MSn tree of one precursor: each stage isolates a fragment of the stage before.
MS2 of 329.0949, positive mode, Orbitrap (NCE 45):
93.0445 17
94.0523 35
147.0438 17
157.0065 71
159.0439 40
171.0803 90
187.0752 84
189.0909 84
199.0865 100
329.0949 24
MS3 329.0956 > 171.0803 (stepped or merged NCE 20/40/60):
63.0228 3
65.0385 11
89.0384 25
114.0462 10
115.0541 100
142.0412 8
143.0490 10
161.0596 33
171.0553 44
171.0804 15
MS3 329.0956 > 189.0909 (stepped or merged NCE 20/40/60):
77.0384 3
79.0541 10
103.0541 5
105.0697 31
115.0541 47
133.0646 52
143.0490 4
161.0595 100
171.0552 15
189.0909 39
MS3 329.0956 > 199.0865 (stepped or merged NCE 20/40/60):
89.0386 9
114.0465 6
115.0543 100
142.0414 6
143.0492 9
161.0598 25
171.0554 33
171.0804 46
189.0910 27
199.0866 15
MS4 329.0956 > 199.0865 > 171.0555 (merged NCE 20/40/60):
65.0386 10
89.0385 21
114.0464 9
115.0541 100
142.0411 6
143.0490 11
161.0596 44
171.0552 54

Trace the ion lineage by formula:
C17H17N2O3S+ -(C5H6N2O2S)-> C12H11O+
1. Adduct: [M+H]+
2. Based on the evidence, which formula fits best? C17H16N2O3S
3. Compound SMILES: CCOc1ccc2cc(S(=O)(=O)Nc3ccncc3)ccc2c1
